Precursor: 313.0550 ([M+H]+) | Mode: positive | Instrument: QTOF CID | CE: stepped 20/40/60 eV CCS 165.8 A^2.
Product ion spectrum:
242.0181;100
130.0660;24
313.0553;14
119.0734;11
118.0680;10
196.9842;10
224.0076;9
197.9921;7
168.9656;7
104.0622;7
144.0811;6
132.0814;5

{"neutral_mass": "312.0473", "precursor_ion": "C13H18BrN2O2+", "fragments": "242.0181 C10H13BrNO+, 224.0076 C10H11BrN+, 197.9921 C8H9BrN+, 196.9842 C8H8BrN+, 168.9656 C7H6Br+, 144.0811 C10H10N+, 130.0660 C9H8N+, 104.0622 C8H8+", "formula": "C13H17BrN2O2", "rdbe": "6", "groups": "urea, benzene ring, morpholine, aryl bromide", "smiles": "CCNC(=O)N1CCOC(c2cccc(Br)c2)C1"}
